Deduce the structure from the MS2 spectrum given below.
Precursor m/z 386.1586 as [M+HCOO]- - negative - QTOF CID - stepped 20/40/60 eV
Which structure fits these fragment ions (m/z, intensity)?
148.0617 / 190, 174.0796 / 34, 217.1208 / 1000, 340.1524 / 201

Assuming [M+HCOO]-, what neutral mass results? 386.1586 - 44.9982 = 341.1604 Da.
Taking C16H19N7O2 from the 42 candidates at 10 ppm (+1.1 ppm error, RDBE 11).
Given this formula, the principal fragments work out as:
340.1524 C16H18N7O2-, loss of formic acid from the adduct (CH2O2)
217.1208 C10H13N6-, loss of C7H7NO4
174.0796 C8H8N5-, loss of C9H12N2O4
Fragment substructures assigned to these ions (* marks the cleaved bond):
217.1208 *N1CCN(c2ncnc3c2cnn3C)CC1
Formula C16H19N7O2 - structure c1ccoc1CNC(=O)N1CCN(c2ncnc3c2cnn3C)CC1.
